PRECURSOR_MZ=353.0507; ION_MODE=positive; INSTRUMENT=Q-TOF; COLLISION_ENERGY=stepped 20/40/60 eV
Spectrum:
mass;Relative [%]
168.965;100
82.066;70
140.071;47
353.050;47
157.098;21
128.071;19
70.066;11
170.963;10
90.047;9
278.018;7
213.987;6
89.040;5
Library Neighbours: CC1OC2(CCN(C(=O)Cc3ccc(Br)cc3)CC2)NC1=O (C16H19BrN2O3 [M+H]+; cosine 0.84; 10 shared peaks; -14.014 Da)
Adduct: [M+H]+
Neutral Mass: 352.0423
Formula: C15H17BrN2O3
Fragments: 168.965 C7H6Br+; 140.071 C7H10NO2+; 82.066 C5H8N+
Rdbe: 8
Smiles: c1cccc(Br)c1CC(=O)N1CCC2(CC1)NC(=O)CO2
Name: 8-[2-(2-bromophenyl)acetyl]-1-oxa-4,8-diazaspiro[4.5]decan-3-one
